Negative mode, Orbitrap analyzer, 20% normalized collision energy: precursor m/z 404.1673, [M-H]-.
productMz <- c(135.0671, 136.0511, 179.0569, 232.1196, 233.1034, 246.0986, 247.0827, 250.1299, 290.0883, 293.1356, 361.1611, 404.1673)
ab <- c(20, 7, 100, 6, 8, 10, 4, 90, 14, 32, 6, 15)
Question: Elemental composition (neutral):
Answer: C17H23N7O5
Question: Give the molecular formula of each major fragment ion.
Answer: 293.1356 C12H17N6O3-; 290.0883 C12H12N5O4-; 250.1299 C11H16N5O2-; 179.0569 C7H7N4O2-; 135.0671 C6H7N4-
Question: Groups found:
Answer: amide; imide; urea; pyrrolidine; imidazole
Question: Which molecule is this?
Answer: Taltirelin
Question: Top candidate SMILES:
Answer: CN1C(=O)CC(C(=O)NC(Cc2cnc[nH]2)C(=O)N2CCCC2C(N)=O)NC1=O
